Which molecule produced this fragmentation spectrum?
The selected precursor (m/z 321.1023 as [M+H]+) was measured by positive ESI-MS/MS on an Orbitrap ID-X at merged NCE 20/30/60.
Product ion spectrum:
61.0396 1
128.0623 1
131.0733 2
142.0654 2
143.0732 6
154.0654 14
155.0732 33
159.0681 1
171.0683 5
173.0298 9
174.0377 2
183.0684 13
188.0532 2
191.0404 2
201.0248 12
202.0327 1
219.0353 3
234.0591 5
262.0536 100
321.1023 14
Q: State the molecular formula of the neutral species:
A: C14H16N4O3S
Q: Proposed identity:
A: Eniporide
Q: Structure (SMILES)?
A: Cc1cc(-n2cccc2)c(S(C)(=O)=O)cc1C(=O)N=C(N)N
